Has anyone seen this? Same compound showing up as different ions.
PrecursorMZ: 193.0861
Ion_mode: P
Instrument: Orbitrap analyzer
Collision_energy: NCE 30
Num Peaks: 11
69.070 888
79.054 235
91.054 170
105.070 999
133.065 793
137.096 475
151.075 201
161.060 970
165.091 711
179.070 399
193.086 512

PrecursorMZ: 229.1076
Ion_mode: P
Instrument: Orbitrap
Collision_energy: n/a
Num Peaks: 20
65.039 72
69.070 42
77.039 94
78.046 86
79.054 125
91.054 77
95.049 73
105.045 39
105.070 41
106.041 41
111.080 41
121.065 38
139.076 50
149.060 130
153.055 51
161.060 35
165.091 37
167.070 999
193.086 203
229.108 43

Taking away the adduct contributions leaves 228.1000 from 193.0861 as [M+H-2H2O]+; 228.1003 from 229.1076 as [M+H]+.
- Top-ranked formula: C11H16O5
- For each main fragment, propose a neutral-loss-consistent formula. from the [M+H]+ precursor, 193.086 C11H13O3+, 167.070 C9H11O3+, 153.055 C8H9O3+, 149.060 C9H9O2+, 95.049 C6H7O+
- What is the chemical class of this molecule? Organoheterocyclic compounds > Pyrans > Pyranones and derivatives
- Give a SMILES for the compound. c1c(OC)c(CO)c(C(C)C(C)O)oc1=O
- Chemical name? (7S,8R)-(-)-Chlamydospordiol
